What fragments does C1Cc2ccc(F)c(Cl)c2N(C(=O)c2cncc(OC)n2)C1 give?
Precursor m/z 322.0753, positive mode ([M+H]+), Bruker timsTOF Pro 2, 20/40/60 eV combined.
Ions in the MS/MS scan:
109.041 17
111.056 7
137.036 4
148.057 3 C9H7FN+
149.064 3 C9H8FN+
183.996 3 C8H4ClFNO+
184.033 4 C9H8ClFN+
228.058 2
244.089 3 C13H11FN3O+
258.104 2 C14H13FN3O+
272.083 4 C14H11FN3O2+
286.100 7 C15H13FN3O2+
322.076 100 C15H14ClFN3O2+
Collision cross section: 167.4
